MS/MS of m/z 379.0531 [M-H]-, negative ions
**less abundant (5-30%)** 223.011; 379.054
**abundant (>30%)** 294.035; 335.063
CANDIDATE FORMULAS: C17H17ClN2O4S (+1.6 ppm), C12H18Cl2N6O2S (+3.9 ppm), C10H14ClFN8O3S (+5.7 ppm), C17H20Cl2F2OS (+6.3 ppm); 191 CHNOPSFCl formulas within 10 ppm
FORMULA: C17H17ClN2O4S
RDBE: 10
SMILES: O=C(O)c1csc(CNC(=O)C2(c3ccc(Cl)cc3)CCOCC2)n1
INSTRUMENT: Bruker timsTOF Pro 2
COLLISION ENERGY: 20 eV
CCS: 190.8
